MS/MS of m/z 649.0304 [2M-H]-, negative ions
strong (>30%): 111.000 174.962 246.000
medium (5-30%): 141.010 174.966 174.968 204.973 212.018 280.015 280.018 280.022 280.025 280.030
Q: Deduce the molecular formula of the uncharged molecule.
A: C11H13ClFNO5S
Q: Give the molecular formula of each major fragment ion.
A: 280.022 C10H12ClFNO3S-; 246.000 C9H9ClNO3S-
Q: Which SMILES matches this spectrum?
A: COc1c(C(=O)O)cc(Cl)cc1S(=O)(=O)NCCCF
Q: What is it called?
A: 5-chloro-3-[(3-fluoropropyl)sulfamoyl]-2-methoxybenzoic acid
Q: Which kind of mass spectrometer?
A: Bruker timsTOF Pro 2
Q: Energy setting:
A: 60 eV
Q: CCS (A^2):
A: 227.9
